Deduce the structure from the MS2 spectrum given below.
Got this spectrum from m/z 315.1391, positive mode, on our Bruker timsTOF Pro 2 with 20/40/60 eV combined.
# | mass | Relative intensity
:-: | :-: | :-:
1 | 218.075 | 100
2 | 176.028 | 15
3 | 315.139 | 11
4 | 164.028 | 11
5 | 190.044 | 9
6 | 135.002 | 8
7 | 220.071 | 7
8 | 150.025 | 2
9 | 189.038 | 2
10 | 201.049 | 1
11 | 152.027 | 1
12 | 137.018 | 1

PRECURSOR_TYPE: [M+H]+. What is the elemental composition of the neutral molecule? C15H18N6S. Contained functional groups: aniline nitrogen; pyrrolidine; thiophene; pyrimidine. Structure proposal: Cc1nc(C)n(CC2CCCN2c2ncnc3sccc23)n1. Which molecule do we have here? 3,5-dimethyl-1-[(1-{thieno[2,3-d]pyrimidin-4-yl}pyrrolidin-2-yl)methyl]-1H-1,2,4-triazole.
